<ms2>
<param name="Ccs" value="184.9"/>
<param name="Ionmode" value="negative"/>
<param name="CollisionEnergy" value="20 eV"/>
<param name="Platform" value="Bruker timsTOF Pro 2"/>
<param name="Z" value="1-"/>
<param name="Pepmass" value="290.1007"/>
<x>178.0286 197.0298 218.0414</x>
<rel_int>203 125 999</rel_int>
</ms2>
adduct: [M-H]-
neutral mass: 291.1082
formula: C13H16F3NO3
fragments: 197.0298 C9H5F2NO2-
smiles: CCC(O)COc1ccc(C(=O)NCC(F)(F)F)cc1
